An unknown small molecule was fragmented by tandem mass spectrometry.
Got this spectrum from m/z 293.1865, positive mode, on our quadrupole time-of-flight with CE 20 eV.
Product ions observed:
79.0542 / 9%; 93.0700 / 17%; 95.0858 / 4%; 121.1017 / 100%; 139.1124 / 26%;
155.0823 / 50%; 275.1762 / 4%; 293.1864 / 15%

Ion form [M+H]+; neutral M computed as 293.1865 - 1.0073 = 292.1792.
13 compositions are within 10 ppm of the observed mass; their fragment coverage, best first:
C9H24N8OS -0.5 ppm, 100%
C16H24N2O3 +1.8 ppm, 100%
C10H25N6O2P +5.3 ppm, 100%
C9H21FN8O2 +7.1 ppm, 98%
Candidate C16H24N2O3 preferred (+1.8 ppm, RDBE 6); candidates such as C9H24N8OS achieve the same coverage only with more heteroatom kinds.
So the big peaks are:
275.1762 C16H23N2O2+, loss of water (H2O)
155.0823 C7H11N2O2+, loss of C9H14O
139.1124 C9H15O+, loss of C7H10N2O2
121.1017 C9H13+, loss of C7H12N2O3
95.0858 C7H11+, loss of C9H14N2O3
93.0700 C7H9+, loss of C9H16N2O3
79.0542 C6H7+, loss of C10H18N2O3
What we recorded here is N-{1-oxaspiro[4.5]decan-4-yl}-3-(propan-2-yl)-1,2-oxazole-5-carboxamide, with formula C16H24N2O3 and SMILES CC(C)c1cc(C(=O)NC2CCOC23CCCCC3)on1.
